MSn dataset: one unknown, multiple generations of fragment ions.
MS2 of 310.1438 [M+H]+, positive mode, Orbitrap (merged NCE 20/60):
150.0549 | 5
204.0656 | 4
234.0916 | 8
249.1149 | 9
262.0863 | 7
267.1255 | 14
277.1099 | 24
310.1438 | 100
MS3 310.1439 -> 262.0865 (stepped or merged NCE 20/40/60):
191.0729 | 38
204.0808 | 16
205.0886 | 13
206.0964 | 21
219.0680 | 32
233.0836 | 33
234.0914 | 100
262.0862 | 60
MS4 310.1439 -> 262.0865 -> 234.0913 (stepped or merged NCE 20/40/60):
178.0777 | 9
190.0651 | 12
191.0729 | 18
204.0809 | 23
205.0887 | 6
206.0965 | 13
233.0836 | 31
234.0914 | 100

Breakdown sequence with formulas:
C19H20NO3+ -(C2H8O)-> C17H12NO2+ -(CO)-> C16H12NO+
Q: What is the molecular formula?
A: C19H19NO3
Q: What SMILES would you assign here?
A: COc1ccc2c(=O)c(-c3c(C)cc(C)cc3C)c(O)[nH]c2c1
